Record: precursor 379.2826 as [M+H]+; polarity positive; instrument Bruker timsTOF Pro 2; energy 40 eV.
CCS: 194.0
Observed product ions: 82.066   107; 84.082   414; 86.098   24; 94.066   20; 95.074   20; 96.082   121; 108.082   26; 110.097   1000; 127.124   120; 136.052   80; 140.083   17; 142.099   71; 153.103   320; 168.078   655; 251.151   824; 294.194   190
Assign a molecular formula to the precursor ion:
C19H35N6O2+
Give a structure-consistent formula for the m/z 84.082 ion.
C5H10N+
Name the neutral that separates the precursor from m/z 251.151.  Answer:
C7H16N2
Any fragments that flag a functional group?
84.082 = tetrahydropyridinium (piperidine type)
Determine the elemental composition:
C19H34N6O2
Can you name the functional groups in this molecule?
methoxy; tertiary amine; urea; piperidine; pyrazole
Structure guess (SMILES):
COCCn1cc(NC(=O)NCC2(N3CCCCC3)CCN(C)CC2)cn1
